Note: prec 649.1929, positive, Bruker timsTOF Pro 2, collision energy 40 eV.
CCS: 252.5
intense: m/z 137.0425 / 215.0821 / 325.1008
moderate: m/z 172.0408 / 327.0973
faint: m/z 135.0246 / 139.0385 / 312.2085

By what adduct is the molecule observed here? [2M+H]+
Neutral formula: C18H16N2O2S
Structure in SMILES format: O=C(NCCSc1ccccc1)c1cc2ccccc2c(=O)[nH]1
